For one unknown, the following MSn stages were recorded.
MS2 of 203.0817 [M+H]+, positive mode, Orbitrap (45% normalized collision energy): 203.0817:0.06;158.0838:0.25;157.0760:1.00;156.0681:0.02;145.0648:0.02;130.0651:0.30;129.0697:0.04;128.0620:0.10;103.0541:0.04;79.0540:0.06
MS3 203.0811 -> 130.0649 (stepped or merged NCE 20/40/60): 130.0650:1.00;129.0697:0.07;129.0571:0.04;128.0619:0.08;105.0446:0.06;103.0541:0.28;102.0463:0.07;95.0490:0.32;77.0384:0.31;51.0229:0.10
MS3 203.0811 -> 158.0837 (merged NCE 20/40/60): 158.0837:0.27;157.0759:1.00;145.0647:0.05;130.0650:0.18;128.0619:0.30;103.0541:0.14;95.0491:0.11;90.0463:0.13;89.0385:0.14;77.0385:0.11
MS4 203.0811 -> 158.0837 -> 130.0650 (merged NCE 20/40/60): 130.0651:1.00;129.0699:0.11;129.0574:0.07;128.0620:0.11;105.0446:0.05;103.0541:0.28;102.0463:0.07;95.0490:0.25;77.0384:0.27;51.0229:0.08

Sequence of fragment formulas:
C11H11N2O2+ -(CHO2)-> C10H10N2+ -(CH2N)-> C9H8N+
Question: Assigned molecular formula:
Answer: C11H10N2O2
Question: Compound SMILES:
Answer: O=C(O)Cc1ccc(-n2cccn2)cc1
